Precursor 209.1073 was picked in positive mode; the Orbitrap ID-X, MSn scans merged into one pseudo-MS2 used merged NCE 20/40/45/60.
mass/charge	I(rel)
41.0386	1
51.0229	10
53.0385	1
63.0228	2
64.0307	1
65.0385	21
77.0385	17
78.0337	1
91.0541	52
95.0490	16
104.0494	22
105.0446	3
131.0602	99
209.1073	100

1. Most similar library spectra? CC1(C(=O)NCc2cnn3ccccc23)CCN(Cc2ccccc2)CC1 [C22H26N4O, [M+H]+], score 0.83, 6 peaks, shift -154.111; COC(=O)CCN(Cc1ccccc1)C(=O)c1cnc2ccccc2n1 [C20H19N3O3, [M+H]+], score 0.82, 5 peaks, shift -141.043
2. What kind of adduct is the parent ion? [M+H]+
3. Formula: C14H12N2
4. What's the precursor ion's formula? C14H13N2+
5. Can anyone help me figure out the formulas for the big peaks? 131.0602 C8H7N2+; 91.0541 C7H7+; 77.0385 C6H5+
6. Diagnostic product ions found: 91.0541 = benzyl/tropylium; 77.0385 = phenyl
7. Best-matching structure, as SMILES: c1ccc(Cc2nc3ccccc3[nH]2)cc1
8. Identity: Bendazol
